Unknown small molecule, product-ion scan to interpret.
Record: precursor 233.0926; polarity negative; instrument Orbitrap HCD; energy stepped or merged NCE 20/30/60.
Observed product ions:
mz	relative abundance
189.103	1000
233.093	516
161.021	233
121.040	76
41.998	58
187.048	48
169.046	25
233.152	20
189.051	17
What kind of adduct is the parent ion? [M-H]-. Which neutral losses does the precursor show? CO2 (carbon dioxide) to 189.103. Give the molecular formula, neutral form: C12H14N2O3. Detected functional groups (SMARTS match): carboxylic acid; amide; pyridine; piperidine. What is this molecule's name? 1-(pyridine-2-carbonyl)piperidine-3-carboxylic acid. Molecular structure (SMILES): O=C(O)C1CCCN(C(=O)c2ccccn2)C1.
